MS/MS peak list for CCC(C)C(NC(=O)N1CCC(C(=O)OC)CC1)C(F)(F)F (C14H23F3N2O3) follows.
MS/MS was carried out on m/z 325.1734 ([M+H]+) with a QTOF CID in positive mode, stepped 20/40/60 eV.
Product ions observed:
         idx          m/z  Rel. Int. %          ion
           1       82.066            3       C5H8N+
           2       84.082           28      C5H10N+
           3       94.066            9
           4      110.061            5
           5      112.077           49     C6H10NO+
           6      138.056            3
           7      142.087           75    C7H12NO2+
           8      144.103           54    C7H14NO2+
           9      170.082          100    C8H12NO3+
          10      325.174           12 C14H24F3N2O3+
CCS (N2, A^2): 168.9
